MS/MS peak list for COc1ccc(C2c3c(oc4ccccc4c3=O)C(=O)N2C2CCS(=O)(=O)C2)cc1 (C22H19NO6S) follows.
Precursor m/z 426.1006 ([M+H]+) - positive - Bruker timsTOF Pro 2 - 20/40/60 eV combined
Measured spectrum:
big peaks, 30-100%: 200.035 [C11H6NO3+],318.043 [C15H12NO5S+]
mid-size peaks, 5-30%: 172.040 [C10H6NO2+],320.042,426.101 [C22H20NO6S+]
small peaks, 0-5%: 121.029,226.050 [C13H8NO3+],254.082 [C15H12NO3+]
CCS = 197.9
